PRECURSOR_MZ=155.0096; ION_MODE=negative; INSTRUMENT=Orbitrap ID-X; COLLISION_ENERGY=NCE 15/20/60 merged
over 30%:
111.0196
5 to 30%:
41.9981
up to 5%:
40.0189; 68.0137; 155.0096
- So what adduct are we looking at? [M-H]-
- Formulas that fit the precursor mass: C3H6F2N2OS (-0.1 ppm), C5H4N2O4 (-1.5 ppm), C5H10ClFS (-4.5 ppm)
- What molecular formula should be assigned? C5H4N2O4
- Characteristic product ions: 41.9981 = cyanate
- Which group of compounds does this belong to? Diazines / Pyrimidines and pyrimidine derivatives
- Any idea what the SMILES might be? O=C(O)c1cc(=O)[nH]c(=O)[nH]1
- Compound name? Orotate
